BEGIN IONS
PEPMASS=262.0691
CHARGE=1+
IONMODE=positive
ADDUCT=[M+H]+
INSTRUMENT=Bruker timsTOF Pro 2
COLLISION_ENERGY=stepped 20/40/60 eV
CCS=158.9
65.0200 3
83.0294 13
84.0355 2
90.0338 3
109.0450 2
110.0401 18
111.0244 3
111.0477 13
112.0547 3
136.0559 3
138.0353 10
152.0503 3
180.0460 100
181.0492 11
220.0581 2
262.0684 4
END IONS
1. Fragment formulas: 180.0460 C9H7FNO2+; 111.0477 C6H6FN+; 110.0401 C6H5FN+
2. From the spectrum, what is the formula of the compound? C11H10F3NO3
3. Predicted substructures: ester, amide, benzene ring, aryl fluoride
4. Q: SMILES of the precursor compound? CC(=O)Nc1ccc(F)c(C(=O)OCC(F)F)c1
